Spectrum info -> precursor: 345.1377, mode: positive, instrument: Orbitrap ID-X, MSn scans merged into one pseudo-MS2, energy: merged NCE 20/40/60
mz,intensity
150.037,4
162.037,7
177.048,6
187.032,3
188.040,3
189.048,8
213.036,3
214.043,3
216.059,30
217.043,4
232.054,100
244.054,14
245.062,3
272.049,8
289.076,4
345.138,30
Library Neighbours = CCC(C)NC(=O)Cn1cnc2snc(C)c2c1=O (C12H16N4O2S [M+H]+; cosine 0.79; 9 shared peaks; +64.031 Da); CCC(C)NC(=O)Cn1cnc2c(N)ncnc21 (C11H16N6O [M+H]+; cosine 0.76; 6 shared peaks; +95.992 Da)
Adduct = [M+H]+
Formula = C17H20N4O2S
Rdbe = 10
Smiles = CCC(C)NC(=O)Cn1cnc2c(sc3nc(C)cc(C)c32)c1=O
